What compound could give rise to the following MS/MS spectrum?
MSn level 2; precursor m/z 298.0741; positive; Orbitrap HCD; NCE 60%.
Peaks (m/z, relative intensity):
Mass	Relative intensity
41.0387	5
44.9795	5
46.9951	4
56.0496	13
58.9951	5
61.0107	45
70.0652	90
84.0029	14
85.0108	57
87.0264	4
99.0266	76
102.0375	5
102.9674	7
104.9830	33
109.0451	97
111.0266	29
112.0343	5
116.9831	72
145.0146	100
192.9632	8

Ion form [M+H-H2O]+; neutral M computed as 298.0741 + 17.0033 = 315.0774.
24 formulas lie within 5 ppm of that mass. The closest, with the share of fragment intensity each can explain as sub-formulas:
C11H19F2NO3S2 -0.2 ppm, 99%
C9H13F4N5OS -1.0 ppm, 67%
C10H15F2NO8 +2.6 ppm, 56%
C14H18FNO2S2 +3.5 ppm, 99%
C10H18FNO7S -4.5 ppm, 93%
Fragment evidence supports C14H18FNO2S2 and C11H19F2NO3S2 equally; accepted formula C14H18FNO2S2 at +3.5 ppm with RDBE 6.
Fragment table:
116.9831 C4H5S2+, loss of C10H12FNO
111.0266 C6H7S+, loss of C8H10FNOS
109.0451 C7H6F+, loss of C7H11NOS2; fluorobenzyl
104.9830 C3H5S2+, loss of C11H12FNO
99.0266 C5H7S+, loss of C9H10FNOS
85.0108 C4H5S+, loss of C10H12FNOS
84.0029 C4H4S+, loss of C10H13FNOS
70.0652 C4H8N+, loss of C10H9FOS2
61.0107 C2H5S+, loss of C12H12FNOS
Substructure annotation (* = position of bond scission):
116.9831 *CSCCSC*
109.0451 *Cc1ccc(F)cc1
Compound: O=C(Cc1ccc(F)cc1)NCC1(O)CSCCSC1; Formula: C14H18FNO2S2
